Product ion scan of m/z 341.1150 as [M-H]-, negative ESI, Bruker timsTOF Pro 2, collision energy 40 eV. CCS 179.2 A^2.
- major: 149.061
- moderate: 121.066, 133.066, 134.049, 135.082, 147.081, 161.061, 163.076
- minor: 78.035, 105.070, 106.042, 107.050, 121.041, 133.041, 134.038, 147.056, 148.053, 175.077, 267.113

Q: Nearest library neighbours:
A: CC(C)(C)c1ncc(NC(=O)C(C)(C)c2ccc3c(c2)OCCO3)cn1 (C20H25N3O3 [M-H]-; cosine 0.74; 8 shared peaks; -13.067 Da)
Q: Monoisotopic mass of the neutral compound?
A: 342.1216
Q: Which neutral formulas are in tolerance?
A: C18H18N2O5 (+2.1 ppm), C13H18F4N2O4 (+5.9 ppm), C13H24F2N2O2S2 (-7.2 ppm), C16H17F3N2O3 (+9.2 ppm); 76 CHNOPSFCl formulas within 10 ppm
Q: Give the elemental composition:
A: C18H18N2O5
Q: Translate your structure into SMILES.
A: CC(C)(CNC(=O)c1cccc(C(=O)O)n1)c1ccc2c(c1)OCO2
Q: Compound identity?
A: 6-{[2-(1,3-dioxaindan-5-yl)-2-methylpropyl]carbamoyl}pyridine-2-carboxylic acid
